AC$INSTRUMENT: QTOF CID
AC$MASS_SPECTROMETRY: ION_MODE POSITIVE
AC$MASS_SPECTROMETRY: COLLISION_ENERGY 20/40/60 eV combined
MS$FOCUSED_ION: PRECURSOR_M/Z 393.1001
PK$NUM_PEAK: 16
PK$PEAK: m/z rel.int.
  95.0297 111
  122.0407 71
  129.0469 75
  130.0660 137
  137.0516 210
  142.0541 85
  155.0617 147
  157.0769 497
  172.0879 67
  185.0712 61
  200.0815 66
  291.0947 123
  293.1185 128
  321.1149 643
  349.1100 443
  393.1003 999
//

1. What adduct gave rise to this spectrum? [M+H]+
2. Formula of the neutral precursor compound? C20H13FN4O4
3. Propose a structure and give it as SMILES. O=C1CCC2(C(=O)O)N1c1ccccc1-c1nc(=O)c(-c3ccc(F)cc3)nn12
